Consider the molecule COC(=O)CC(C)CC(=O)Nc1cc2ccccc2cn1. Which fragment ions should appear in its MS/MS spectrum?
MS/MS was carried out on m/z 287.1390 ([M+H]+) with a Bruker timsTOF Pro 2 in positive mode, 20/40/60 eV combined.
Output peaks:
peak_mz <- c(287.1394, 269.1290, 255.1132, 237.1022, 227.1180, 213.1027, 195.0921, 171.0558, 145.0765, 143.0709, 128.0499, 115.0758, 101.0391, 83.0495, 77.0391, 73.0653)
abundance <- c(29, 10, 33, 7, 4, 5, 13, 8, 93, 48, 100, 31, 10, 3, 5, 20)
ion <- c("C16H19N2O3+", "C16H17N2O2+", "C15H15N2O2+", "C15H13N2O+", "C14H15N2O+", "C13H13N2O+", "C13H11N2+", "C10H7N2O+", "C9H9N2+", "C7H11O3+", "C9H6N+", "C6H11O2+", NA, "C5H7O+", "C6H5+", "C4H9O+")
Collision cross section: 165.8
